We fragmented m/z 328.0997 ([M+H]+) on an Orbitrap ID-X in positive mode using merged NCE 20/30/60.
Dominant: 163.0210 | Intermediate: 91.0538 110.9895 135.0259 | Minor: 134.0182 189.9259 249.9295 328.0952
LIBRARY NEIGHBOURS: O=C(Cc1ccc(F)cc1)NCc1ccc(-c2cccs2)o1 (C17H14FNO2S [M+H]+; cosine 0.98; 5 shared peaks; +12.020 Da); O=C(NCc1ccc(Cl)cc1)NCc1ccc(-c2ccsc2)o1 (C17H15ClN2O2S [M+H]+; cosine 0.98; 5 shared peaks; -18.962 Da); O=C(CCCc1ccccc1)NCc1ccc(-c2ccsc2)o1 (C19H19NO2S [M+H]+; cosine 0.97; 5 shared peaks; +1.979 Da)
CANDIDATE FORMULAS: C19H10FN5 (+1.2 ppm), C18H17NO3S (-1.5 ppm), C10H19ClFN5O2S (-2.4 ppm), C13H17F4NO2S (+2.5 ppm), C15H18FNO4S (-5.0 ppm); 32 CHNOPSFCl formulas within 5 ppm
FORMULA: C18H17NO3S
RDBE: 11
SMILES: Cc1ccccc1OCC(=O)NCc1ccc(-c2cccs2)o1
